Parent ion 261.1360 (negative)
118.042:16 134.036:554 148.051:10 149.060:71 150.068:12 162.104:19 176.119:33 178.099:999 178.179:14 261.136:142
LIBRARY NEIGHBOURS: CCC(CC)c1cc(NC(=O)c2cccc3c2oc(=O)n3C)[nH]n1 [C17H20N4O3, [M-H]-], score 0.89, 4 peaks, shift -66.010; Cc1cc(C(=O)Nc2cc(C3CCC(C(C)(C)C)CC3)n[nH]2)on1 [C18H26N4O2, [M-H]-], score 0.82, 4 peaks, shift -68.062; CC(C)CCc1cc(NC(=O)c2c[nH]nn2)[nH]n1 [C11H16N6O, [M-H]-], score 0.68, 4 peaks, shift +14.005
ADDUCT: [M-H]-
FORMULA: C13H18N4O2
FRAGMENTS: 178.099 C9H12N3O-
GROUPS: amide; pyrazole
SMILES: CCC(CC)c1cc(NC(=O)c2cc(C)no2)[nH]n1
INSTRUMENT: Bruker timsTOF Pro 2
COLLISION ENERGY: stepped 20/40/60 eV
CCS: 168.7
